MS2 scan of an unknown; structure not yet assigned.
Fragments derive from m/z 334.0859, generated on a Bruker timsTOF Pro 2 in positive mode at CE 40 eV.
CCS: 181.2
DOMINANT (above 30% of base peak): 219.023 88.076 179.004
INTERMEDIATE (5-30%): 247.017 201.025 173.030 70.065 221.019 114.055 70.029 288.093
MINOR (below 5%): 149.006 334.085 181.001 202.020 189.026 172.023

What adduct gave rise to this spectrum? [M+H]+
Molecular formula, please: C15H15N3O4S
Which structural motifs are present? amide, nitro, benzene ring, morpholine, thiazole
Compound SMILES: O=C(Cc1nc(-c2ccc([N+](=O)[O-])cc2)cs1)N1CCOCC1
